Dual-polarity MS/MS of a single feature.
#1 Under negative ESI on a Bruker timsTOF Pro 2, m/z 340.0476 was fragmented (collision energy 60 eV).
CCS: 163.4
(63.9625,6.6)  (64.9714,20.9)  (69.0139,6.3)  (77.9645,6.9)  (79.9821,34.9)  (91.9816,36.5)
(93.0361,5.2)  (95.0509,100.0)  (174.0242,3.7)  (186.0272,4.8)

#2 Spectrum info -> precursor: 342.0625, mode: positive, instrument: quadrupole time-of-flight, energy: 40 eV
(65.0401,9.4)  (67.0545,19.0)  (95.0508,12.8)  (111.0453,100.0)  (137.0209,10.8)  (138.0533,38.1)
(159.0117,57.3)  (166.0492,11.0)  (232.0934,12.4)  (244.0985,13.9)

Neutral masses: 341.0549 from 340.0476 as [M-H]-, 341.0552 from 342.0625 as [M+H]+.
Molecular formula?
C12H14F3NO5S
Main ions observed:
from the [M+H]+ precursor, 138.0533 C5H7F3N+; 137.0209 C5H4F3O+; 67.0545 C5H7+
Putative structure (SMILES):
Cc1cc(S(=O)(=O)N2CC(C(=O)O)C(C(F)(F)F)C2)c(C)o1
